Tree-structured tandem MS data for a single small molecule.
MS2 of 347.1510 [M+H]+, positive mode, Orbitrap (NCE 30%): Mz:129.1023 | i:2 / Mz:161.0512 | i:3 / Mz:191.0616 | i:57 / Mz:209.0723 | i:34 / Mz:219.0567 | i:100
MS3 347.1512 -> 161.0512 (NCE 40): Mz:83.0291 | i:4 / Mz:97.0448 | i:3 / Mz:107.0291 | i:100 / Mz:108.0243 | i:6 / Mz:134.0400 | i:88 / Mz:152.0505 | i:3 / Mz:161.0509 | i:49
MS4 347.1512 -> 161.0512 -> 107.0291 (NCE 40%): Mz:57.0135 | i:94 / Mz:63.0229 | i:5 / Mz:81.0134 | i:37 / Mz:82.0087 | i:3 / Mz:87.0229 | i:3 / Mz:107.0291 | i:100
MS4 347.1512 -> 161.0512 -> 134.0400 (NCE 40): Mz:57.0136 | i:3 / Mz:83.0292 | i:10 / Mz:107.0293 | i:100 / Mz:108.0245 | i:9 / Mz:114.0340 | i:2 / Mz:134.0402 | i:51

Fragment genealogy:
C17H20FN4O3+ -(C8H14N2O3)-> C9H6FN2+ -(C2H2N2)-> C7H4F+
C17H20FN4O3+ -(C8H14N2O3)-> C9H6FN2+ -(CHN)-> C8H5FN+
Which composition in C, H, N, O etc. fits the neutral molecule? C17H19FN4O3
Give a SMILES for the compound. CC(=O)N1CCN(C(=O)Cn2cnc3cc(F)c(C)cc3c2=O)CC1
